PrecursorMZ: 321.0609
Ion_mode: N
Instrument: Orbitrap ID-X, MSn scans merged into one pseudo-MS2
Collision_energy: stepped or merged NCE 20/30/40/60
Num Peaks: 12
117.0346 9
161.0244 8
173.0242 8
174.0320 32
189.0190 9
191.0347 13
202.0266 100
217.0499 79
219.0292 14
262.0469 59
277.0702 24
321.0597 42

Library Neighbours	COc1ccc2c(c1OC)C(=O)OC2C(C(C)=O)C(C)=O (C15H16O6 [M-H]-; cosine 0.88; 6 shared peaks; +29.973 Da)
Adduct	[M-H]-
Formula	C15H14O8
Rdbe	9
Class	Organoheterocyclic compounds > Benzopyrans > 1-benzopyrans
Smiles	COC(=O)c1c(O)c(O)cc2oc3c(c(=O)c12)COC(C)(O)C3
